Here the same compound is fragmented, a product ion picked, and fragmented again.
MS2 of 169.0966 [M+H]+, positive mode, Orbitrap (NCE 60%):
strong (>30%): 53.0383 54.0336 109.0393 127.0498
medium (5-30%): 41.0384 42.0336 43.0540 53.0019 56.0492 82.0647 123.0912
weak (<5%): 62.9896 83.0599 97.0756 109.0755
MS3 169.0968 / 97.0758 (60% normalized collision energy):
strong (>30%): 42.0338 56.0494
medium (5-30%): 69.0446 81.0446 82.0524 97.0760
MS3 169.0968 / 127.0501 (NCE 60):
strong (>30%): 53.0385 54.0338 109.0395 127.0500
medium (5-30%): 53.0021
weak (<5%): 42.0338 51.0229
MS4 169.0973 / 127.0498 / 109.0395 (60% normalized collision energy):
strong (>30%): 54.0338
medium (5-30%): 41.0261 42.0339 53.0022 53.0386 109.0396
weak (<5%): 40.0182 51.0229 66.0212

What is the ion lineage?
C8H13N2O2+, minus C3H4O2 gives C5H9N2+
C8H13N2O2+, minus C3H6 gives C5H7N2O2+, minus H2O gives C5H5N2O+
Question: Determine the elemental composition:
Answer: C8H12N2O2
Question: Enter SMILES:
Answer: Cc1cc(C(=O)O)nn1C(C)C
